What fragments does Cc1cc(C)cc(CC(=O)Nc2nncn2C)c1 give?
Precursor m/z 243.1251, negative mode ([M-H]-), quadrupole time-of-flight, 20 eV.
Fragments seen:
243.1259 100
145.0662 55
119.0862 49
97.0521 38
123.0309 2
Ion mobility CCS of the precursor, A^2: 164.3
